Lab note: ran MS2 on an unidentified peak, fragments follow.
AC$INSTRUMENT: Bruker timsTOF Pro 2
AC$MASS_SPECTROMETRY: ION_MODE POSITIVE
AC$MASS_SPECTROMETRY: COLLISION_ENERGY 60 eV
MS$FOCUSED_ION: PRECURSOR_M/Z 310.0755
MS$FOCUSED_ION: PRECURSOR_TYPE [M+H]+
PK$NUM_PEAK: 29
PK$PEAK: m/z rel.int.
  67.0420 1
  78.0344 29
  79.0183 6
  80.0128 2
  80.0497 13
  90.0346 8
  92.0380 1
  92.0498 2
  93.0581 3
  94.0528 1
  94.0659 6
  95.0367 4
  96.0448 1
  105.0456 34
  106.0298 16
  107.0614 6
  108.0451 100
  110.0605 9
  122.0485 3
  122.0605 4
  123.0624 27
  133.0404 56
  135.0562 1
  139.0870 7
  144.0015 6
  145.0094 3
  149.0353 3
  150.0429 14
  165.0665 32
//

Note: [M+H]+ assumed; M = 310.0755 - 1.0073 = 309.0682 Da.
How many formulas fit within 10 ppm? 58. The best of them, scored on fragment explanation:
C14H13ClFN3O2 +0.6 ppm, 100%
C9H10F3N5O4 -0.9 ppm, 100%
C12H9F2N5O3 +2.8 ppm, 100%
C9H14Cl2FN7 +3.4 ppm, 100%
In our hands C14H13ClFN3O2 and C9H10F3N5O4 covered the product ions equally; we went with C14H13ClFN3O2 (+0.6 ppm, RDBE 9).
What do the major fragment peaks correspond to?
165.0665 C8H9N2O2+, loss of C6H5ClFN
149.0353 C7H5N2O2+, loss of C7H9ClFN
144.0015 C6H4ClFN+, loss of C8H10N2O2
139.0870 C7H11N2O+, loss of C7H3ClFNO
122.0605 C7H8NO+, loss of C7H6ClFN2O
110.0605 C6H8NO+, loss of C8H6ClFN2O
80.0497 C5H6N+, loss of C9H8ClFN2O2
79.0183 C5H3O+, loss of C9H11ClFN3O
78.0344 C5H4N+, loss of C9H10ClFN2O2
Likely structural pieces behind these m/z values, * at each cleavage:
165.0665 *C(=O)NCc1ccc(OC)nc1
149.0353 *Oc1ccc(CNC(*)=O)cn1
144.0015 *Nc1ccc(F)cc1Cl
139.0870 *NCc1ccc(OC)nc1
Record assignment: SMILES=COc1ccc(CNC(=O)Nc2ccc(F)cc2Cl)cn1; formula=C14H13ClFN3O2
